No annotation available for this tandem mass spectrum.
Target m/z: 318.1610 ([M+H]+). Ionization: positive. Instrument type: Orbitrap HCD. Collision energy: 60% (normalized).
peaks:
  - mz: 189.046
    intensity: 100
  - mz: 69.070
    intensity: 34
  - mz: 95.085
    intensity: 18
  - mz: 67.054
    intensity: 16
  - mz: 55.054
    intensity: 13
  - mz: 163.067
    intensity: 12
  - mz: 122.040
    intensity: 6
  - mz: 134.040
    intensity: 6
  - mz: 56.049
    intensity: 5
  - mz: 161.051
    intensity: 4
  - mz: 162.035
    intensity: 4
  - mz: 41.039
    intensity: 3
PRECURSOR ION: C17H21FN3O2+
FRAGMENTS: 189.046 C10H6FN2O+; 163.067 C9H8FN2+; 161.051 C9H6FN2+; 95.085 C7H11+; 69.070 C5H9+; 67.054 C5H7+; 56.049 C3H6N+; 55.054 C4H7+
FORMULA: C17H20FN3O2
RDBE: 9
GROUPS: amide; benzene ring; pyrazole; aryl fluoride
SMILES: CC1(C)CC(NC(=O)c2cnn(-c3ccccc3F)c2)CCO1
